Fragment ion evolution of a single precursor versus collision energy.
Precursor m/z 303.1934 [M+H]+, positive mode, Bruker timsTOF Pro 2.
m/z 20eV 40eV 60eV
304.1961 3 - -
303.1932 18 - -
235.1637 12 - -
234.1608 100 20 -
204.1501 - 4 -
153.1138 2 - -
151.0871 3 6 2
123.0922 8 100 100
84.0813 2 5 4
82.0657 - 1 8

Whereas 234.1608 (C13H20N3O+) is the most intense fragment under gentle conditions, 123.0922 (C7H11N2+) prevails under harsh ones.
1. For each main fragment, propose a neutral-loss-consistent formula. 234.1608 C13H20N3O+, 123.0922 C7H11N2+
2. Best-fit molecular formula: C15H22N6O
3. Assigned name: 1-[(2S)-2-[(1H-1,2,3-triazol-1-yl)methyl]pyrrolidin-1-yl]-2-(1,3,5-trimethyl-1H-pyrazol-4-yl)ethan-1-one
4. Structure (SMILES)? Cc1nn(C)c(C)c1CC(=O)N1CCCC1Cn1ccnn1
